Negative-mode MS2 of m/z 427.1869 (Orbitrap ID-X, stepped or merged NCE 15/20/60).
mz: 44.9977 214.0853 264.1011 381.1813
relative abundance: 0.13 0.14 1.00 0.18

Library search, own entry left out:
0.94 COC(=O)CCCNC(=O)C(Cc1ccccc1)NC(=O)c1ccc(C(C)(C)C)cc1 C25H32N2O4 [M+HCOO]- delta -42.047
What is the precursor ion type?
[M+HCOO]-
Give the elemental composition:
C22H26N2O4
Can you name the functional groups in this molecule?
ester; amide; methoxy; benzene ring
Compound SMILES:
COC(=O)CCCNC(=O)C(Cc1ccccc1)NC(=O)c1ccc(C)cc1
